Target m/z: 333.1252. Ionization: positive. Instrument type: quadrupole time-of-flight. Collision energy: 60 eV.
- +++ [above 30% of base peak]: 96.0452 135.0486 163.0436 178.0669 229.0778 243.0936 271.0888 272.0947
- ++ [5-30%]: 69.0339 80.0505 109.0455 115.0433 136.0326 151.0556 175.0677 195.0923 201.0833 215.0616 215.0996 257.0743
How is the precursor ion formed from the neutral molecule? [M+H]+. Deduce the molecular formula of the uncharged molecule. C17H17FN2O4. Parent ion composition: C17H18FN2O4+. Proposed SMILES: COc1ccc(C=Cc2nc(C)c(CCC(=O)O)c(=O)[nH]2)cc1F. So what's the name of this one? 3-{2-[2-(3-fluoro-4-methoxyphenyl)ethenyl]-4-methyl-6-oxo-1,6-dihydropyrimidin-5-yl}propanoic acid.
